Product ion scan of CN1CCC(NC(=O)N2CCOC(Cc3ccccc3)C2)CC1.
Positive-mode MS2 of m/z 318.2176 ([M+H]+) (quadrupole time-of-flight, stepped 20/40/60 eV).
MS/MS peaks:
(141.103 1000) [C7H13N2O+] / (318.218 746) [C18H28N3O2+] / (98.097 274) [C6H12N+] / (117.071 163) [C9H9+] / (91.055 122) [C7H7+] / (178.124 105) [C11H16NO+] / (115.055 79) [C9H7+] / (96.082 30) [C6H10N+]
CCS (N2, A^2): 180.2
